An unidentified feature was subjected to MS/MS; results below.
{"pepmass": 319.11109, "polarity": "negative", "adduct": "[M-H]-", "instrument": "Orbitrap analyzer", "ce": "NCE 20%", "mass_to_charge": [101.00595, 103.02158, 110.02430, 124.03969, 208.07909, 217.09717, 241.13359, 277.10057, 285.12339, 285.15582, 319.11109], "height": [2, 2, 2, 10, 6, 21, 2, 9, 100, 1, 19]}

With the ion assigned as [M-H]-, the free molecule has mass 319.11109 + 1.0073 = 320.1184.
Got 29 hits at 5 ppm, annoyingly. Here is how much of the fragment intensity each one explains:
C11H21ClN6OS -0.8 ppm, 90%
C12H24F3O2PS -1.0 ppm, 88%
C13H24ClF3OS -1.5 ppm, 87%
C16H20N2O3S -3.4 ppm, 99%
C8H22ClFN6O2S -4.3 ppm, 92%
Best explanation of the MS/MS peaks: C16H20N2O3S (-3.4 ppm, RDBE 8).
Key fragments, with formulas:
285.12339 C16H17N2O3-, loss of hydrogen sulfide (H2S)
277.10057 C14H17N2O2S-, loss of C2H2O
217.09717 C12H13N2O2-, loss of C4H6OS
124.03969 C6H6NO2-, loss of C10H13NOS
Compound: Cc1cc(C)c(NC(=O)CN2C(=O)CSC(C)C2=O)c(C)c1; Formula: C16H20N2O3S
Remember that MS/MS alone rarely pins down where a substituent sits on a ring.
